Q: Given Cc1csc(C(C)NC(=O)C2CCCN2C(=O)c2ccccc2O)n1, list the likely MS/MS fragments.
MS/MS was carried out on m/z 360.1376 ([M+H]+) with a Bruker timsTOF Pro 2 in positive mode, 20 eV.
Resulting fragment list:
(70.0652, 0.22); (121.0287, 0.04); (126.0376, 0.12); (143.0640, 0.05); (190.0870, 0.93); (217.0969, 0.03); (218.0816, 0.80); (240.1170, 1.00); (242.1145, 0.08); (342.1265, 0.05); (360.1380, 0.65)
